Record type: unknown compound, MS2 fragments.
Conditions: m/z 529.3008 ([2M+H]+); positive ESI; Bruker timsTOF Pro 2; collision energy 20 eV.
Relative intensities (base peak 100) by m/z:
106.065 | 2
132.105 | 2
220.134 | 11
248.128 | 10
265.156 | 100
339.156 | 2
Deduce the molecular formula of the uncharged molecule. C14H20N2O3
Proposed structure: O1CCN(C(=O)C(N)c2ccccc2)CC1COC
State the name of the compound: 2-amino-1-[2-(methoxymethyl)morpholin-4-yl]-2-phenylethan-1-one
